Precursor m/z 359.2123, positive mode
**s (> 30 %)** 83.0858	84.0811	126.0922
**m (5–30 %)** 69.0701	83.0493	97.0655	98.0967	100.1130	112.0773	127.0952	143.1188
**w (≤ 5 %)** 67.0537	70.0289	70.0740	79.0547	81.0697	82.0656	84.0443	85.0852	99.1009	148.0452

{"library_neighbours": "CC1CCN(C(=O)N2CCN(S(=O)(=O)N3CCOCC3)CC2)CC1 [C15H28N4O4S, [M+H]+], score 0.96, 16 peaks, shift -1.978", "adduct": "[M+H]+", "formula": "C16H30N4O3S", "rdbe": "4", "smiles": "CC1CCN(C(=O)N2CCN(S(=O)(=O)N3CCCCC3)CC2)CC1", "name": "1-(4-methylpiperidine-1-carbonyl)-4-(piperidine-1-sulfonyl)piperazine", "instrument": "Bruker timsTOF Pro 2", "collision_energy": "60 eV", "ccs": "182.1"}
